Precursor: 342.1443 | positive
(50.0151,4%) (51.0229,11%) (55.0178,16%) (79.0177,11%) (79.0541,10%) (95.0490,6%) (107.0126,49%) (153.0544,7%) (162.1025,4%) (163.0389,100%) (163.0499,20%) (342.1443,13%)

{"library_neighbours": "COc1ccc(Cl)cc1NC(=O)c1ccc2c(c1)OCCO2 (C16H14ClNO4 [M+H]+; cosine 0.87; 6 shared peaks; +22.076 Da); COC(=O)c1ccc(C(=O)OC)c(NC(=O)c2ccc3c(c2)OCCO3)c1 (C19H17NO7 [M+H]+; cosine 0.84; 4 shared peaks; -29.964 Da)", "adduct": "[M+H]+", "formula": "C18H19N3O4", "precursor_ion": "C18H20N3O4+", "fragments": "163.0499 C8H7N2O2+, 163.0389 C9H7O3+, 107.0126 C6H3O2+", "smiles": "Cc1ccc(C(=O)NCCNC(=O)c2ccc3c(c2)OCCO3)cn1", "instrument": "Orbitrap ID-X, MSn scans merged into one pseudo-MS2", "collision_energy": "stepped or merged NCE 20/30/40/60"}
